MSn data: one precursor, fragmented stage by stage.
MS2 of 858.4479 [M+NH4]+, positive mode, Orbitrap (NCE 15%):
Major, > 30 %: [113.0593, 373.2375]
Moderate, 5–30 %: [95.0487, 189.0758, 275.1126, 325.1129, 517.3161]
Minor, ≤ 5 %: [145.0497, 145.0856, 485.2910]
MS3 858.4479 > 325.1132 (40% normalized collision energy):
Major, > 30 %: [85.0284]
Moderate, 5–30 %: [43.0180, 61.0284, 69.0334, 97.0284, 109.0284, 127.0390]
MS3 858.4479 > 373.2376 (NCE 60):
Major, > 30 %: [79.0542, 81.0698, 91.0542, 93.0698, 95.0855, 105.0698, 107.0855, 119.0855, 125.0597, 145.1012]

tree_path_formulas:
C42H68NO17+ -(C30H47NO7)-> C12H21O10+
C42H68NO17+ -(C19H35NO13)-> C23H33O4+
{"formula": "C42H64O17", "smiles": "COC1CC(OC2CCC3(C)C(CCC45CCC(C6=CC(=O)OC6)C(C)(CCC43)C5=O)C2)OC(C)C1OC1OC(COC2OC(CO)C(O)C(O)C2O)C(O)C(O)C1O"}
